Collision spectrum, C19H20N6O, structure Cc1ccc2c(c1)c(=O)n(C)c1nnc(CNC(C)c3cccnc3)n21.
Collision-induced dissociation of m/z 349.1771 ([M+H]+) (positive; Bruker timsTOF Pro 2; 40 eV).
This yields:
<Mz>106.0660 130.0660 135.0926 144.0451 158.0609 169.0766 184.0642 199.0874 215.0933 227.0937 244.1201</Mz>
<y>336 98 72 41 361 24 34 135 1000 663 25</y>
